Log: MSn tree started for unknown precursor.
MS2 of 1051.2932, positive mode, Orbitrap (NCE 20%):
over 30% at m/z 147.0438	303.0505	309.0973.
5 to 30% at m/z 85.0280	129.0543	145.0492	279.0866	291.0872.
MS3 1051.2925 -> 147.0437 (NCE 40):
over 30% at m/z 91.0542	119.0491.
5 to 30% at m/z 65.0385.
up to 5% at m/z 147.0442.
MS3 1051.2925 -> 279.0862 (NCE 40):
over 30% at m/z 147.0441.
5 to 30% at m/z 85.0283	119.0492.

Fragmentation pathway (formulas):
C47H55O27+ -(C38H48O25)-> C9H7O2+
Adduct	[M+H]+
Formula	C47H54O27
Name	Camelliquercetiside A
Smiles	CC1OC(OCC2OC(Oc3c(-c4ccc(O)c(O)c4)oc4cc(O)cc(O)c4c3=O)C(OC(=O)C=Cc3ccc(O)cc3)C(OC3OCC(O)C(O)C3O)C2O)C(O)C(OC2OC(CO)C(O)C(O)C2O)C1O
